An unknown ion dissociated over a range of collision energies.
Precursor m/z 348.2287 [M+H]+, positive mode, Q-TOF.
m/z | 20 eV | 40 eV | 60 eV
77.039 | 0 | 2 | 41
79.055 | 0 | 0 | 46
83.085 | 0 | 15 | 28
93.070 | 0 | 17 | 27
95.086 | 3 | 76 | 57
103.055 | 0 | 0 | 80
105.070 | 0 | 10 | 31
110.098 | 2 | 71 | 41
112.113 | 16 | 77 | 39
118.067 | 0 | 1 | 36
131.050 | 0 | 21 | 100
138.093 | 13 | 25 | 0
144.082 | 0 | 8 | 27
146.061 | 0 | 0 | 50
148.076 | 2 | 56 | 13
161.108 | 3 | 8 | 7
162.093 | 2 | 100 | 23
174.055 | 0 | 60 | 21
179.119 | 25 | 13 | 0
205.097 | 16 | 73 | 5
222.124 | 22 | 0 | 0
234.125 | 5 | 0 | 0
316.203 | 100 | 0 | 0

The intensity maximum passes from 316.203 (C18H26N3O2+) at low energy to 131.050 (C9H7O+) at high energy.
Question: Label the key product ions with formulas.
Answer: 316.203 C18H26N3O2+; 222.124 C11H16N3O2+; 205.097 C11H13N2O2+; 179.119 C10H15N2O+; 174.055 C10H8NO2+; 162.093 C10H12NO+; 148.076 C9H10NO+; 146.061 C9H8NO+
Question: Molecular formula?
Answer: C19H29N3O3
Question: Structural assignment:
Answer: CNC(=O)c1cccc(CCNC(=O)N2CCCC(C)(OC)CC2)c1
Question: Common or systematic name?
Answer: 4-methoxy-4-methyl-N-{2-[3-(methylcarbamoyl)phenyl]ethyl}azepane-1-carboxamide
